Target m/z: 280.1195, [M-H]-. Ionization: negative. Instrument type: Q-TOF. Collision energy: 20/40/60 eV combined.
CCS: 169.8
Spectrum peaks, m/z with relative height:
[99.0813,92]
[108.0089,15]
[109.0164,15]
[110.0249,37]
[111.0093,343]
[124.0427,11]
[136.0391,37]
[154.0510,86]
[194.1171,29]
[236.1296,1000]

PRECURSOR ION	C14H18NO5-
NEUTRAL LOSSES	CO2 (carbon dioxide) to 236.1296
FORMULA	C14H19NO5
RDBE	6
GROUPS	carboxylic acid; amide; morpholine; furan
SMILES	CC(C)CC1COCCN1C(=O)c1ccc(C(=O)O)o1
